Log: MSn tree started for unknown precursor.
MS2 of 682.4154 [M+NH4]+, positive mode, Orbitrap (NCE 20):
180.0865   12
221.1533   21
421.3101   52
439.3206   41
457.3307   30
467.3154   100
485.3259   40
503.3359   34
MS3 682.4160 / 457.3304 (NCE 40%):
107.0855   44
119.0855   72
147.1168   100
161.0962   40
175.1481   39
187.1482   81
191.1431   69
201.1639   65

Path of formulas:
C36H60NO11+, minus C7H15NO7 gives C29H45O4+
Formula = C36H56O11
Np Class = Terpenoids > Triterpenoids > Ursane and Taraxastane triterpenoids
Smiles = CC1CCC2(C(=O)OC3OC(CO)C(O)C(O)C3O)CCC3(C)C(=CCC4C5(C)CCC(O)C(C)(C(=O)O)C5CCC43C)C2C1(C)O
Name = Ilexsaponin A1
Reported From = Ilex pubescens, Ilex rotunda, Ilex pernyi, Ilex macropoda and 5 more
